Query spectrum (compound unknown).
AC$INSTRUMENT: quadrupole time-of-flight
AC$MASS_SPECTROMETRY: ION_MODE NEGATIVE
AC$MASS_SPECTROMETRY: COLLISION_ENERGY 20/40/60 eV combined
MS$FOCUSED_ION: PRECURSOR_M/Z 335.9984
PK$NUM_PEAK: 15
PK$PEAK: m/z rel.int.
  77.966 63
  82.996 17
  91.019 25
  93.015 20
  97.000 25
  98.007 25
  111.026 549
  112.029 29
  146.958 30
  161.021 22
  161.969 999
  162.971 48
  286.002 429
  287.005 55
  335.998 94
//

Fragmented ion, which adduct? [M-H]-. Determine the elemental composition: C12H10F3NO3S2. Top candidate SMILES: O=S(=O)(NCc1c(F)cccc1OC(F)F)c1ccsc1.
